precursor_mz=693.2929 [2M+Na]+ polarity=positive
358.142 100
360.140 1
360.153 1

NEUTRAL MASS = 335.1521
FORMULA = C21H21NO3
RDBE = 12
INSTRUMENT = Bruker timsTOF Pro 2
COLLISION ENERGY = 40 eV
CCS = 259.9
